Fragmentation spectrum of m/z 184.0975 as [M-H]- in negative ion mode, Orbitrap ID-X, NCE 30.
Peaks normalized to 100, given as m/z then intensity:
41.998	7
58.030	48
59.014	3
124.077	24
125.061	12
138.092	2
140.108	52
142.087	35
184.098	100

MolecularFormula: C9H15NO3
Structure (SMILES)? CC(=O)NC1CCC(C(=O)O)CC1
